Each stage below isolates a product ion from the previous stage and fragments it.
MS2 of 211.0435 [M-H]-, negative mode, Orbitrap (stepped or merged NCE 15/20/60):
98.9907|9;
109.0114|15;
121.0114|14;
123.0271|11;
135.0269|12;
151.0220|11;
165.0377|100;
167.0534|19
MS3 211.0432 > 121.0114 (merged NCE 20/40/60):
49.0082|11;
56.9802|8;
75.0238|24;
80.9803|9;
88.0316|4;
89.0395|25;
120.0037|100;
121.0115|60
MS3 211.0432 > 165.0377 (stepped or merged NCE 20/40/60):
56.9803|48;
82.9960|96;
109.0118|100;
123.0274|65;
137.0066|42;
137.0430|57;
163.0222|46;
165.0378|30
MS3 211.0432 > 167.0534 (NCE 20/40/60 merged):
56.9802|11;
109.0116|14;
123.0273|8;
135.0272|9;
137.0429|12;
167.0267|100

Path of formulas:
C10H11O3S- -(C3H6O3)-> C7H5S-
C10H11O3S- -(CH2O2)-> C9H9OS-
C10H11O3S- -(CO2)-> C9H11OS-
1. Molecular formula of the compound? C10H12O3S
2. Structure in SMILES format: O=C(O)C1(c2cccs2)CCOCC1
